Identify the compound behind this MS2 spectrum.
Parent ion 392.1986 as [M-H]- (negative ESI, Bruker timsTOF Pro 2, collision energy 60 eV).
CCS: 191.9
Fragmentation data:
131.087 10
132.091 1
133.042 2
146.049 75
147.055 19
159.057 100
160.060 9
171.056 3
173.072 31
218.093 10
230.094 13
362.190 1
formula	C23H27N3O3
smiles	O=C(CCCc1ccc2[nH]c(=O)[nH]c2c1)N1CCCC(CO)(c2ccccc2)C1
